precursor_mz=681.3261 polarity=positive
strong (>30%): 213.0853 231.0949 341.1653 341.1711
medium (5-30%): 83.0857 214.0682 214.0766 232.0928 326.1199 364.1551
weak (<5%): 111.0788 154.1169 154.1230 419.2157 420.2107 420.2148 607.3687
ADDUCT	[2M+H]+
FORMULA	C17H22F2N2O3
FRAGMENTS	111.0788 C7H11O+, 83.0857 C6H11+
SMILES	O=C(COc1cc(F)ccc1F)NCCNC(=O)C1CCCCC1
NAME	N-[2-(cyclohexylformamido)ethyl]-2-(2,5-difluorophenoxy)acetamide
INSTRUMENT	Bruker timsTOF Pro 2
COLLISION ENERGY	40 eV
CCS	277.1
